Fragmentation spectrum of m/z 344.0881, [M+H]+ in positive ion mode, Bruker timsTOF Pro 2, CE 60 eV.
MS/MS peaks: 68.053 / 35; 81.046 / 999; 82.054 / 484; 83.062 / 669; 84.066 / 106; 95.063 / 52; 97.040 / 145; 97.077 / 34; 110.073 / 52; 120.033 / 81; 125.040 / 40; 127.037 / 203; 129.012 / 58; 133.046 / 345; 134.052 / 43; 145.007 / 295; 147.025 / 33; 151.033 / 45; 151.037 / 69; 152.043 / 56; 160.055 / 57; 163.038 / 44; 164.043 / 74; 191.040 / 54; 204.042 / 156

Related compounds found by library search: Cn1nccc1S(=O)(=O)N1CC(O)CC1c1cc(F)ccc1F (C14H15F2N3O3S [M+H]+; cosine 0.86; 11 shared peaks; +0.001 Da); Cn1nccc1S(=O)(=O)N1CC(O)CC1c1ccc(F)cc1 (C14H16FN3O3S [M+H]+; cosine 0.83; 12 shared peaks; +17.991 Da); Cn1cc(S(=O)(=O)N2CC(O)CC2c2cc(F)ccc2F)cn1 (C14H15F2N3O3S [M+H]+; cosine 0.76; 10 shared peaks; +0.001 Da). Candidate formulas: C14H15F2N3O3S (+1.8 ppm), C19H12F3NO2 (-3.5 ppm), C10H18ClN3O8 (+7.5 ppm); 91 CHNOPSFCl formulas within 10 ppm. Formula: C14H15F2N3O3S. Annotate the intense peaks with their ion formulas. 145.007 C4H5N2O2S+; 83.062 C4H7N2+; 82.054 C4H6N2+. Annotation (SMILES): Cn1nccc1S(=O)(=O)N1CC(O)CC1c1ccc(F)c(F)c1.
